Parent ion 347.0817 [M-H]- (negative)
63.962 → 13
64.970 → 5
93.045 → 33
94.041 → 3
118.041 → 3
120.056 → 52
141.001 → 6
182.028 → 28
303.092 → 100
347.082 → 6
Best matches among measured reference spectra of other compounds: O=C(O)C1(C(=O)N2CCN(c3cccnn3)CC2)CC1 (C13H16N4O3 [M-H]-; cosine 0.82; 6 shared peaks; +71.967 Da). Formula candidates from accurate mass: C15H16N4O4S (-0.7 ppm), C15H22ClO5P (-1.0 ppm), C15H13F5N2O2 (-2.1 ppm), C16H17FN4S2 (+3.2 ppm), C13H23Cl2FO5 (-4.8 ppm); 54 CHNOPSFCl formulas within 5 ppm. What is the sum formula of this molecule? C15H16N4O4S. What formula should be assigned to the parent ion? C15H15N4O4S-. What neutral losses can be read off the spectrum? CO2 (carbon dioxide) to 303.092. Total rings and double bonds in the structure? 10. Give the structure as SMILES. O=C(O)c1ccccc1S(=O)(=O)N1CCN(c2cnccn2)CC1. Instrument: Orbitrap ID-X. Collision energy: stepped or merged NCE 15/20/60.
